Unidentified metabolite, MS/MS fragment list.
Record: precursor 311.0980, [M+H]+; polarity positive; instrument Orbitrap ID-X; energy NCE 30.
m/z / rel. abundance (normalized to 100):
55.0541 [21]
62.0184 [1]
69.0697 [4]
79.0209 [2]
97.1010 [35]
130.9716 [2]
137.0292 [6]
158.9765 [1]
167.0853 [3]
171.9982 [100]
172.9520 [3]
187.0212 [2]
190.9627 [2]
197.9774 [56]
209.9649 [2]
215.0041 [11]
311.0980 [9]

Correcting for [M+H]+, the parent compound comes out at 311.0980 - 1.0073 = 310.0907 Da.
26 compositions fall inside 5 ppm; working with C15H19ClN2OS (+0.2 ppm; RDBE 7).
Peak-by-peak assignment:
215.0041 C8H8ClN2OS+, loss of C7H12
197.9774 C8H5ClNOS+, loss of C7H15N
171.9982 C7H7ClNS+, loss of C8H13NO
97.1010 C7H13+, loss of C8H7ClN2OS
55.0541 C4H7+, loss of C11H13ClN2OS
The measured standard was 2-chloro-N-cycloheptyl-4-methyl-4H-thieno[3,2-b]pyrrole-5-carboxamide (C15H19ClN2OS), SMILES Cn1c(C(=O)NC2CCCCCC2)cc2sc(Cl)cc21.
